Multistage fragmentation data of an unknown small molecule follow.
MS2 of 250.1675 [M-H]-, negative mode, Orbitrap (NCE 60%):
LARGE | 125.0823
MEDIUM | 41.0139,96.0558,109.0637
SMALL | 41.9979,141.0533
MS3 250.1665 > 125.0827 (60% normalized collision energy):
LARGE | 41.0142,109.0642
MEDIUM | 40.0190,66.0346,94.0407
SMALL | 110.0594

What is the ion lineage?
C12H20N5O- -(C7H11NO)-> C5H9N4-
Q: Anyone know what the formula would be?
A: C12H21N5O
Q: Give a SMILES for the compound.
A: c1(CC)n[nH]c(CNC(=O)NC2(C)CCCC2)n1
